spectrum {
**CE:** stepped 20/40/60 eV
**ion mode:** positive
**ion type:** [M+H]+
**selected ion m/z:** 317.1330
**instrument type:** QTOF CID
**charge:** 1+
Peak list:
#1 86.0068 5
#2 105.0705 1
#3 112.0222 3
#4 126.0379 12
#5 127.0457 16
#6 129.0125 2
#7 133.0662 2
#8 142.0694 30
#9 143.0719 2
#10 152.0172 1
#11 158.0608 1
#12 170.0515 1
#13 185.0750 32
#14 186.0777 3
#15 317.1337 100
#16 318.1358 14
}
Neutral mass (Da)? 316.1245
Precursor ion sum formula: C17H21N2O2S+
Can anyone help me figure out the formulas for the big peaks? 185.0750 C8H13N2OS+, 142.0694 C7H12NS+, 127.0457 C6H9NS+, 126.0379 C6H8NS+, 86.0068 C3H4NS+
m/z 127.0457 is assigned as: C6H9NS+
What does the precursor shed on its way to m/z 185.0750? C9H8O
Provide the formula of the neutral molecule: C17H20N2O2S
IHD? 9
List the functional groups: amide, alcohol, benzene ring, thiazole
Best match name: 4-tert-butyl-N-(2-hydroxy-2,3-dihydro-1H-inden-1-yl)-1,3-thiazole-5-carboxamide
Top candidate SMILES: CC(C)(C)c1ncsc1C(=O)NC1c2ccccc2CC1O
